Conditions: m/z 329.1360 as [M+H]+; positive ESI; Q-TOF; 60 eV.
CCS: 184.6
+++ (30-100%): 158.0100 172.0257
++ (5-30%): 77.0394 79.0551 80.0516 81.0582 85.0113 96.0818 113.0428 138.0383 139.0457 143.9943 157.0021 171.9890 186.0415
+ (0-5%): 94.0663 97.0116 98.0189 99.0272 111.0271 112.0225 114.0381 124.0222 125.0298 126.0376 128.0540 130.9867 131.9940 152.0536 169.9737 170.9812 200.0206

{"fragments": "186.0415 C8H12NS2+, 172.0257 C7H10NS2+, 158.0100 C6H8NS2+, 143.9943 C5H6NS2+, 96.0818 C6H10N+", "formula": "C15H24N2O2S2", "rdbe": "5", "groups": "amide, alcohol, thioether, thiazole", "smiles": "CCSc1nc(C)c(C(CC)C(=O)NCC(O)C2CC2)s1", "name": "N-(2-cyclopropyl-2-hydroxyethyl)-2-[2-(ethylsulfanyl)-4-methyl-1,3-thiazol-5-yl]butanamide"}
